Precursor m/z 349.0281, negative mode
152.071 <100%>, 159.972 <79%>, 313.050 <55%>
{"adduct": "[M+Cl]-", "formula": "C14H16Cl2N2O2", "fragments": "313.050 C14H15Cl2N2O2-, 159.972 C6H4Cl2N-, 152.071 C8H10NO2-", "smiles": "NC(=O)C1CCCCC1C(=O)Nc1ccc(Cl)c(Cl)c1", "name": "Lu AF21934", "instrument": "Orbitrap ID-X", "collision_energy": "NCE 20"}
